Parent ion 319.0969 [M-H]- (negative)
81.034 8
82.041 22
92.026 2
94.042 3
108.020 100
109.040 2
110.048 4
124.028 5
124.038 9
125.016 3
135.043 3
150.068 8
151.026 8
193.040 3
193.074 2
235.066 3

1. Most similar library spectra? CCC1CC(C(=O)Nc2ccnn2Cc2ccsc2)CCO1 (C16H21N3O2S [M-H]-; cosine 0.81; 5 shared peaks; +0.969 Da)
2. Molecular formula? C15H17ClN4O2
3. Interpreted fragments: 151.026 C5H3N4O2-, 150.068 C7H8N3O-, 108.020 C4H2N3O-, 82.041 C3H4N3-, 81.034 C5H5O-
4. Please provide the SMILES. c1(NC(=O)C(C)(C)Cc2ccc(Cl)cc2)cc(C(N)=O)n[nH]1
5. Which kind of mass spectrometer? Bruker timsTOF Pro 2
6. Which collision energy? 60 eV
7. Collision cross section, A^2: 177.5
